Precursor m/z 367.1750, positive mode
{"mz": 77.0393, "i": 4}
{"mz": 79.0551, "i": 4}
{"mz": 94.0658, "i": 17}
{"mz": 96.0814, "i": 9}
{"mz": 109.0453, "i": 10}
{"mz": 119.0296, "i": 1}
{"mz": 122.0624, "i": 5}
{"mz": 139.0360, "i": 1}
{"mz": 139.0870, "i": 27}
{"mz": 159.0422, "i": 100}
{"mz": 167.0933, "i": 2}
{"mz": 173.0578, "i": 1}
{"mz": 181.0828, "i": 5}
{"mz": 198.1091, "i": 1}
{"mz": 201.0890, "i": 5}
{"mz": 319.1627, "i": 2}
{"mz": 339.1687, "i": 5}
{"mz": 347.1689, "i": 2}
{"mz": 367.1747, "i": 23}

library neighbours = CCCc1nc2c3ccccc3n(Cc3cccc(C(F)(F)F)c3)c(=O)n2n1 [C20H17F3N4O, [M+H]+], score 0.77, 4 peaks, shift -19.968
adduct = [M+H]+
neutral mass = 366.1667
formula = C18H21F3N4O
fragments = 159.0422 C8H6F3+, 109.0453 C7H6F+, 96.0814 C6H10N+
smiles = CCCC(NC(=O)C1CCc2[nH]nnc2C1)c1cccc(C(F)(F)F)c1
instrument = Bruker timsTOF Pro 2
collision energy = 20/40/60 eV combined
ccs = 184.1
